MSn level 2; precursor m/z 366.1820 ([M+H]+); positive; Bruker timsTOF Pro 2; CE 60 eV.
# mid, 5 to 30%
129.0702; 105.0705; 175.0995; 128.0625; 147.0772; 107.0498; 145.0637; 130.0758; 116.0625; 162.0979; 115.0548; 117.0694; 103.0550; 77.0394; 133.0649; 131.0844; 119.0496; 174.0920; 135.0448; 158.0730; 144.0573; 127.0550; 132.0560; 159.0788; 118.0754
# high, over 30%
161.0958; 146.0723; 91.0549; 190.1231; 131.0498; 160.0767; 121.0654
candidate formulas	C21H23N3O3 (+2.1 ppm), C13H28ClN7OS (-4.7 ppm), C16H21F2N7O (-7.8 ppm), C18H24F5NO (-8.4 ppm); 55 CHNOPSFCl formulas within 10 ppm
formula	C21H23N3O3
precursor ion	C21H24N3O3+
diagnostic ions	91.0549 = benzyl/tropylium
smiles	COc1ccc(-c2nc(CN3CCc4cccc(OC)c4CC3)no2)cc1
name	6-methoxy-3-{[5-(4-methoxyphenyl)-1,2,4-oxadiazol-3-yl]methyl}-2,3,4,5-tetrahydro-1H-3-benzazepine
